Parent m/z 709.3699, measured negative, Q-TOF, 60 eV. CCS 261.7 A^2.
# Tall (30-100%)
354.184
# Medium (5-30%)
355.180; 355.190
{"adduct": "[2M-H]-", "formula": "C20H25N3O3", "fragments": "354.184 C20H24N3O3-"}
